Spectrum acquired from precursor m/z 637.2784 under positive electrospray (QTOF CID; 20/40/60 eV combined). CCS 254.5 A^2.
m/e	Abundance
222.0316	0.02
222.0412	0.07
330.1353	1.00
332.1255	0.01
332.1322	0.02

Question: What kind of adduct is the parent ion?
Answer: [2M+Na]+
Question: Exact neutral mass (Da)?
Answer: 307.1451
Question: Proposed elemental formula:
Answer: C16H22ClN3O
Question: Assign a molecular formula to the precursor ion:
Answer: C32H44Cl2N6NaO2+
